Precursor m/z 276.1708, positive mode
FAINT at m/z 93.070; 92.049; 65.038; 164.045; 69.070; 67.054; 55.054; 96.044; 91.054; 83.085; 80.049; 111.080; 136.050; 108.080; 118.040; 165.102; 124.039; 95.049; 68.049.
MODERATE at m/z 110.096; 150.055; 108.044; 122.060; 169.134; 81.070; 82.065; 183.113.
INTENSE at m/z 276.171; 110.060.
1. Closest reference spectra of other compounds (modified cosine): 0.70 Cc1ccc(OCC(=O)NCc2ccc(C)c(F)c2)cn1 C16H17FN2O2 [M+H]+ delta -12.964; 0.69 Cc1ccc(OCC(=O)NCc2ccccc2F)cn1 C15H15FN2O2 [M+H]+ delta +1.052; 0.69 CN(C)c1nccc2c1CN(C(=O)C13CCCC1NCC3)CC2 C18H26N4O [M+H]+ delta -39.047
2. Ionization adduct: [M+H]+
3. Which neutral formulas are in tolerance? C15H21N3O2 (+0.5 ppm), C8H21N9S (-2.0 ppm), C12H22FN3O3 (-3.6 ppm), C10H22ClN7 (+3.6 ppm)
4. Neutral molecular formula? C15H21N3O2
5. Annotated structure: O=C(COCc1ccccn1)NC12CCCC1NCC2
6. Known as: N-{octahydrocyclopenta[b]pyrrol-3a-yl}-2-[(pyridin-2-yl)methoxy]acetamide
7. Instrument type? Orbitrap ID-X
8. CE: merged NCE 20/45/60
